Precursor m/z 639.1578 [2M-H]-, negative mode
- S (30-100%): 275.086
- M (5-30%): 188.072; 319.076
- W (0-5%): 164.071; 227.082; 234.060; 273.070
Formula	C15H16N2O4S
Smiles	COc1cc(C(=O)NCCc2nc(C(=O)O)cs2)ccc1C
Instrument	Bruker timsTOF Pro 2
Collision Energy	40 eV
Ccs	241.3
